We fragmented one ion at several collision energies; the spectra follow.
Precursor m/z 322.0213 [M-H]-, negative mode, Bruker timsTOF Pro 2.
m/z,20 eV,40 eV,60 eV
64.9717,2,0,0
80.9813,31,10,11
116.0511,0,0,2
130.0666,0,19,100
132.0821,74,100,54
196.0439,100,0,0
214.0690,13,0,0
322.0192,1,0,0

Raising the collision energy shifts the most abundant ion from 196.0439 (C9H10NO2S-) to 130.0666 (C9H8N-).
Fragments: 196.0439 C9H10NO2S-, 132.0821 C9H10N-, 130.0666 C9H8N-, 80.9813 C4HS-
Formula: C14H13NO4S2
Smiles: c1cccc2c1N(S(=O)(=O)c1cc(C(=O)O)cs1)CC2C
